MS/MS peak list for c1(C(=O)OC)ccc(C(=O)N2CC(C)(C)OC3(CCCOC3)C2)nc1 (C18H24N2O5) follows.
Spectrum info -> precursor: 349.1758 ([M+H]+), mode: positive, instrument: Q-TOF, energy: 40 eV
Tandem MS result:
69.070 ... 5% [C5H9+]; 77.038 ... 4% [C6H5+]; 79.054 ... 14% [C6H7+]; 84.081 ... 11% [C5H10N+]; 97.065 ... 100% [C6H9O+]; 136.040 ... 80% [C7H6NO2+]; 154.050 ... 3% [C7H8NO3+]; 163.051 ... 4% [C8H7N2O2+]; 164.035 ... 22% [C8H6NO3+]; 217.098 ... 20% [C12H13N2O2+]; 235.107 ... 7% [C12H15N2O3+]; 247.108 ... 8% [C13H15N2O3+]
Collision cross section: 181.2
